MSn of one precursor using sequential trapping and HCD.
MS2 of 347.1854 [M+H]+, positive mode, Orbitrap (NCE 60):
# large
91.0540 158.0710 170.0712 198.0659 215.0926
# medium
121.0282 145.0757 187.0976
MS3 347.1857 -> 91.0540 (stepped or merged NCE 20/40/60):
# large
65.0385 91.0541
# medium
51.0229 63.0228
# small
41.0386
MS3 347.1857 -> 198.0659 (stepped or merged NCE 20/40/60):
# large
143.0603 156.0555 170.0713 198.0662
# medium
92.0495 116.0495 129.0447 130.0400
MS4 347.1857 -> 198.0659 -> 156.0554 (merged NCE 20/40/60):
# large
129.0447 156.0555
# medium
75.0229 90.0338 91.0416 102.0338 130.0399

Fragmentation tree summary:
C21H23N4O+ -(C14H16N4O)-> C7H7+
C21H23N4O+ -(C10H15N)-> C11H8N3O+ -(C2H2O)-> C9H6N3+
1. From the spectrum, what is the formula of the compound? C21H22N4O
2. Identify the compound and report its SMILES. CC(CCc1ccccc1)N1CC(O)=C(c2nc3ccccc3[nH]2)C1=N
